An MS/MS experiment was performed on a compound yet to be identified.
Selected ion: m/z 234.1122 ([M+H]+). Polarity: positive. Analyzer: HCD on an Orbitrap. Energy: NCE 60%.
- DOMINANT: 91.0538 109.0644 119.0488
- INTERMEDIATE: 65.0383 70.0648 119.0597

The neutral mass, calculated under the [M+H]+ assumption, is 234.1122 - 1.0073 = 233.1049 Da.
A 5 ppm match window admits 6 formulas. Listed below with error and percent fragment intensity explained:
C11H17F2NS -0.2 ppm, 51%
C13H15NO3 -1.2 ppm, 94%
C7H16N5O2P +3.3 ppm, 94%
Candidate C13H15NO3 preferred (-1.2 ppm, RDBE 7); candidates such as C7H16N5O2P achieve the same coverage only with more heteroatom kinds.
MS2 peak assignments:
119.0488 C8H7O+, loss of C5H9NO2
91.0538 C7H7+, loss of C6H9NO3
70.0648 C4H8N+, loss of C9H8O3; pyrrolinium (proline/pyrrolidine immonium)
65.0383 C5H5+, loss of C8H11NO3
These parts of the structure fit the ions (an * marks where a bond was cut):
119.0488 *C(=O)c1cccc(C)c1
91.0538 *c1cccc(C)c1
70.0648 *C1CCCN1*
The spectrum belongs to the C13H15NO3 compound OC(=O)C1CCCN1C(=O)c1cccc(C)c1.
